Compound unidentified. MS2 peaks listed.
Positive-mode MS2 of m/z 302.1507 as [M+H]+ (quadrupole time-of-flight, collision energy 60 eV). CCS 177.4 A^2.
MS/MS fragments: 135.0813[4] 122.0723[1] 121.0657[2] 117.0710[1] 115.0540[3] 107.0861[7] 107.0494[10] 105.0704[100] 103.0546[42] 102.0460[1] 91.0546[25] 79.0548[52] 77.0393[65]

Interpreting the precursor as [M+H]+ gives M = 302.1507 - 1.0073, i.e. 301.1434 Da.
Formula: C16H19N3O3, +2.6 ppm, RDBE 9 (one of 30 candidates at 10 ppm).
Diagnostic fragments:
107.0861 C8H11+, loss of C8H9N3O3
107.0494 C7H7O+, loss of C9H13N3O2
105.0704 C8H9+, loss of C8H11N3O3
103.0546 C8H7+, loss of C8H13N3O3
91.0546 C7H7+, loss of C9H13N3O3
79.0548 C6H7+, loss of C10H13N3O3
77.0393 C6H5+, loss of C10H15N3O3; phenyl
Structural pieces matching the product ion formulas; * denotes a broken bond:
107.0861 *c1ccc(C)c(C)c1
105.0704 *c1ccc(C)c(C)c1
103.0546 *c1ccc(C)c(C)c1
The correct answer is N-[(3-cyclopropyl-1,2,4-oxadiazol-5-yl)methyl]-2-(3,4-dimethylphenoxy)acetamide, C16H19N3O3, SMILES c1(CNC(=O)COc2ccc(C)c(C)c2)nc(C2CC2)no1.
